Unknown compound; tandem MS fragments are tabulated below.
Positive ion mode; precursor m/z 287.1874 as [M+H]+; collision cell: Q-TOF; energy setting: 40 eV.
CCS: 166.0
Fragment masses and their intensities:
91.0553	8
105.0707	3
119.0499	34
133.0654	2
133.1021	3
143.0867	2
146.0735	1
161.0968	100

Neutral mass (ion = [M+H]+): 287.1874 - 1.0073 = 286.1801 Da.
10 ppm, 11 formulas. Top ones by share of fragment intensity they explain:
C13H23FN4O2 -1.3 ppm, 100%
C8H24ClFN8 +1.7 ppm, 91%
C16H22N4O +2.7 ppm, 100%
Result: C16H22N4O (+2.7 ppm, RDBE 8). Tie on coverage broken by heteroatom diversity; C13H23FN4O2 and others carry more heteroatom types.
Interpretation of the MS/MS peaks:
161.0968 C11H13O+, loss of C5H10N4
119.0499 C8H7O+, loss of C8H16N4
91.0553 C7H7+, loss of C9H16N4O; benzyl/tropylium
Q: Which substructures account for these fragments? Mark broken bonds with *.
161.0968 *Cc1cccc2c1OC(C)(C)C2
Assigned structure c12cccc(CN(C)Cc3nncn3C)c1OC(C)(C)C2; molecular formula C16H22N4O.
